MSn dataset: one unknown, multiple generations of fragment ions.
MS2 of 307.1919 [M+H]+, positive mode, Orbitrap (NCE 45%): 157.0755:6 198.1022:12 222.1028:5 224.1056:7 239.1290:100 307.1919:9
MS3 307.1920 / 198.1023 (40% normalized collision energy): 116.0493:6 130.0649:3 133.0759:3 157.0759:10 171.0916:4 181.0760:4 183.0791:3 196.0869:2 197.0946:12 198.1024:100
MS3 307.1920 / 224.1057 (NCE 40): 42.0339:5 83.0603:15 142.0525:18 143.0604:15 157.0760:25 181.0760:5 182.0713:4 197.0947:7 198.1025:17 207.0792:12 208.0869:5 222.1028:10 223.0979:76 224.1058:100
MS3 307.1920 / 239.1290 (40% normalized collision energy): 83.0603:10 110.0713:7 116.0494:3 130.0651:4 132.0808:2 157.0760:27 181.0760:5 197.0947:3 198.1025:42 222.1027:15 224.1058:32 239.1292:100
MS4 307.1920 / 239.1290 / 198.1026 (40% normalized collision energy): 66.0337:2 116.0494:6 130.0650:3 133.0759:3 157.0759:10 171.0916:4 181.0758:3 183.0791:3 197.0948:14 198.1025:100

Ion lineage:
C19H23N4+, minus C7H11N gives C12H12N3+
C19H23N4+, minus C6H11 gives C13H12N4+
C19H23N4+, minus C5H8 gives C14H15N4+, minus C2H3N gives C12H12N3+
formula: C19H22N4
smiles: Cc1cc(NC2CCCC2)n2nc(C)c(-c3ccccc3)c2n1
